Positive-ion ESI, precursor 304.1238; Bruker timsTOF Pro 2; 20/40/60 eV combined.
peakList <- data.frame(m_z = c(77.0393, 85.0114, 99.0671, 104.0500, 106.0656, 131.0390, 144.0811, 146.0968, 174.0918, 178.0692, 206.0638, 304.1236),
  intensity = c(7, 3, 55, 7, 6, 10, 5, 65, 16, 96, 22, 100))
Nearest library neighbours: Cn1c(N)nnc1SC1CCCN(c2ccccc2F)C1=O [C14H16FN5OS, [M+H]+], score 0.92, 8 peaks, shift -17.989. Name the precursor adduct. [M+H]+. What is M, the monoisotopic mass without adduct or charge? 303.1154. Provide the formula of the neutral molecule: C14H17N5OS. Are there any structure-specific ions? 77.0393 = phenyl. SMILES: Cn1c(N)nnc1SC1CCCN(c2ccccc2)C1=O.
